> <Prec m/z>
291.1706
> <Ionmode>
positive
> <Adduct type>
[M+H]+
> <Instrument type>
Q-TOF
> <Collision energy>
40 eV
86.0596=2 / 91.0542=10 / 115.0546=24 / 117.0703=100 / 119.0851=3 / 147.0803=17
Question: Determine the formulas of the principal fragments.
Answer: 147.0803 C10H11O+, 117.0703 C9H9+, 115.0546 C9H7+, 91.0542 C7H7+
Question: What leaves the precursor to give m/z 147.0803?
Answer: C6H12N2O2
Question: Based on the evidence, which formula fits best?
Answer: C16H22N2O3
Question: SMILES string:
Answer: CNC(=O)C1CN(Cc2cccc3c2CCOC3)CCO1
